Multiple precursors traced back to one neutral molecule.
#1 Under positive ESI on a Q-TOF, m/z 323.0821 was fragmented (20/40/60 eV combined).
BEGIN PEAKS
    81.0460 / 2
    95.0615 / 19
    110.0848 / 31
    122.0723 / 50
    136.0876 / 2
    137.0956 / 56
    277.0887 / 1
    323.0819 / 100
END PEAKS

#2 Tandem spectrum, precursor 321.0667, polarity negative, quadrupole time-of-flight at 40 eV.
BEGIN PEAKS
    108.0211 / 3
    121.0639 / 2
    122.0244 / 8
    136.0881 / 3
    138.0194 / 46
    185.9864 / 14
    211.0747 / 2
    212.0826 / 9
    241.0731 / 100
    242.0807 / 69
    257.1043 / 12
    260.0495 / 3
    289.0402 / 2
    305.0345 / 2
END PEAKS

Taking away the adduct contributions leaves 322.0748 from 323.0821 as [M+H]+; 322.0740 from 321.0667 as [M-H]-.
{"formula": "C13H14N4O4S", "fragments": "from the [M-H]- precursor, 185.9864 C6H4NO4S-, 122.0244 C6H4NO2-", "name": "N-[6-(dimethylamino)pyridin-3-yl]-4-nitrobenzene-1-sulfonamide", "smiles": "CN(C)c1ccc(NS(=O)(=O)c2ccc([N+](=O)[O-])cc2)cn1"}
